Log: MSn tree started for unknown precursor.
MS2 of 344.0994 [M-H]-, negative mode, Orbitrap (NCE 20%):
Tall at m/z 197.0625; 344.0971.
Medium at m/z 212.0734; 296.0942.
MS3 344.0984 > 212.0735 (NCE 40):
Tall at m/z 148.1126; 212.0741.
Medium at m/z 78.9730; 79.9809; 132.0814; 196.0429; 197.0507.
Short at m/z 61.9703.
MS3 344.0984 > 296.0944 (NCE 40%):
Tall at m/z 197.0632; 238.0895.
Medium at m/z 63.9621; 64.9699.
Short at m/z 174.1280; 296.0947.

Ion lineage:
C15H22NO4S2- -(C5H8O2S)-> C10H14NO2S-
C15H22NO4S2- -(CH4S)-> C14H18NO4S-
Formula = C15H23NO4S2
Class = Amino acids, peptides, and analogues
Smiles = CSCCC(NS(=O)(=O)c1ccc(C(C)(C)C)cc1)C(=O)O
Name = ((4-(tert-butyl)phenyl)sulfonyl)methionine
